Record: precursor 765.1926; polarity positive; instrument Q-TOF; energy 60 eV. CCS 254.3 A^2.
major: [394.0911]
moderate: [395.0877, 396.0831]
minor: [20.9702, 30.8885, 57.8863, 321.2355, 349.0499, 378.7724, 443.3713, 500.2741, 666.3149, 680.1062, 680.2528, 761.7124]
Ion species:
[2M+Na]+
Proposed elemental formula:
C17H17ClF3N3O
How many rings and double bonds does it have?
9
